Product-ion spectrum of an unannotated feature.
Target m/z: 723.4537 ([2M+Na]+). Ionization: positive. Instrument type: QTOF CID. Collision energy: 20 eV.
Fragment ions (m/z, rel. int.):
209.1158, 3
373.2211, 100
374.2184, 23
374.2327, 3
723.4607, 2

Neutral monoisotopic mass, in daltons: 350.2318
Elemental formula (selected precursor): C36H60N8NaO6+
Q: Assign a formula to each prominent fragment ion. 373.2211 C18H30N4NaO3+
Which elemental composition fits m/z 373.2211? C18H30N4NaO3+
Identify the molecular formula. C18H30N4O3
Unsaturation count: 6
Key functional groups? amide, methoxy, tertiary amine, piperidine, pyrrolidine
Propose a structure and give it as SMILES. COC1CC(c2nnc(C)o2)N(C(=O)C(C(C)C)N2CCCCC2)C1
Which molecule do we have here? 1-[(2R,4S)-4-methoxy-2-(5-methyl-1,3,4-oxadiazol-2-yl)pyrrolidin-1-yl]-3-methyl-2-(piperidin-1-yl)butan-1-one
